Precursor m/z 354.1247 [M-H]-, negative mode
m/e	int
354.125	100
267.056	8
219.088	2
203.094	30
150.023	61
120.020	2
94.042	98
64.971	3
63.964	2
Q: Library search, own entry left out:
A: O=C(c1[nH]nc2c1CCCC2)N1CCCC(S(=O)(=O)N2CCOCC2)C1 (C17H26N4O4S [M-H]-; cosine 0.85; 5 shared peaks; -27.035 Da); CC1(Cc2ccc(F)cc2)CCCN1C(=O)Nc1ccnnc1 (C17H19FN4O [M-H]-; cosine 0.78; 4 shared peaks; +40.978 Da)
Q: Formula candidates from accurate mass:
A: C14H21N5O4S (+1.6 ppm), C16H22ClF4NO (-1.8 ppm), C19H18FN3O3 (-3.5 ppm), C10H20F2N7O3P (-3.8 ppm); 72 CHNOPSFCl formulas within 10 ppm
Q: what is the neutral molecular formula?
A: C14H21N5O4S
Q: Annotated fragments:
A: 267.056 C10H11N4O3S-; 203.094 C10H11N4O-; 150.023 C4H8NO3S-; 94.042 C4H4N3-
Q: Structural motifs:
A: sulfonamide, urea, piperidine, morpholine
Q: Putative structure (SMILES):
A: O=C(Nc1ccnnc1)N1CCCC(S(=O)(=O)N2CCOCC2)C1
Q: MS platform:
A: Bruker timsTOF Pro 2
Q: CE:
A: 20/40/60 eV combined
Q: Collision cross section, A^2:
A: 180.1
